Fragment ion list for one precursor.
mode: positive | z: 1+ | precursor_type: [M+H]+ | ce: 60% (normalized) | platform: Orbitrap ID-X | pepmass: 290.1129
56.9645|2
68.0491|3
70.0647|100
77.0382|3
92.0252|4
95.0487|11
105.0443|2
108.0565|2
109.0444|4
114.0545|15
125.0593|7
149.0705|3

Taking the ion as [M+H]+, the neutral mass is 290.1129 - 1.0073 = 289.1056 Da.
Note: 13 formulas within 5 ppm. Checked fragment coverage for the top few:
C9H16ClN7O2 +0.8 ppm, 96%
C8H16N7O3P +1.4 ppm, 96%
C14H15N3O4 -2.2 ppm, 96%
Tie-break: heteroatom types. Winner C14H15N3O4 (-2.2 ppm, RDBE 9); runner-up C9H16ClN7O2 needs more element kinds.
So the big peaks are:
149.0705 C8H9N2O+, loss of C6H7NO3
114.0545 C5H8NO2+, loss of C9H8N2O2
95.0487 C6H7O+, loss of C8H9N3O3
70.0647 C4H8N+, loss of C10H8N2O4; pyrrolinium (proline/pyrrolidine immonium)
68.0491 C4H6N+, loss of C10H10N2O4
Assigned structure COc1cccc(-c2noc(N3CCCC3C(=O)O)n2)c1; molecular formula C14H15N3O4.
